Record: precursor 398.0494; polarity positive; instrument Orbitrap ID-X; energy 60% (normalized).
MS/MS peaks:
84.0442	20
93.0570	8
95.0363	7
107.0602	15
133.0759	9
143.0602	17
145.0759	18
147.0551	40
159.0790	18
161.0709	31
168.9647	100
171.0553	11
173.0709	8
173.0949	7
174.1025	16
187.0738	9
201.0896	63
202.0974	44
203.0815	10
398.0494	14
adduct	[M+H]+
formula	C19H16BrN3O2
smiles	Cn1nc(-c2ccc(NC(=O)Cc3ccc(Br)cc3)cc2)ccc1=O
